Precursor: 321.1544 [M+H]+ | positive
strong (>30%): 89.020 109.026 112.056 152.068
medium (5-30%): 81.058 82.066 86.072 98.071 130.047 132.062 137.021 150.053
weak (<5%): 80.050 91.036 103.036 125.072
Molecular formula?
C13H19F3N4O2
Can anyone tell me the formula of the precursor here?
C13H20F3N4O2+
For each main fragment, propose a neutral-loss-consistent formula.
152.068 C6H9F3N+; 137.021 C5H4F3O+; 112.056 C6H7FN+; 109.026 C4H4F3+; 89.020 C4H3F2+
Tentative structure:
CCc1nc(CCNC(=O)C2CN(C)CC2C(F)(F)F)no1
Instrument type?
Bruker timsTOF Pro 2
Collision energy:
60 eV
Collision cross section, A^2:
169.1
